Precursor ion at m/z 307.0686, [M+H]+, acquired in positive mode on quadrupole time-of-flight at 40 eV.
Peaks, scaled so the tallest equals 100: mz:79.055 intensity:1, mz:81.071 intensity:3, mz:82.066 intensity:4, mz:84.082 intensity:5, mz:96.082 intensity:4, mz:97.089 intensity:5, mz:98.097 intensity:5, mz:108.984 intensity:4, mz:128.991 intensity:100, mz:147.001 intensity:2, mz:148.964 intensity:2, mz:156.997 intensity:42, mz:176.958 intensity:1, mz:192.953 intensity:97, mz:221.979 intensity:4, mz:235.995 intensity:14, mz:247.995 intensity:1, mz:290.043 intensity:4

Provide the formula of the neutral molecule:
C12H16ClFN2O2S
Proposed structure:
NCC1CCCCN1S(=O)(=O)c1ccc(F)c(Cl)c1
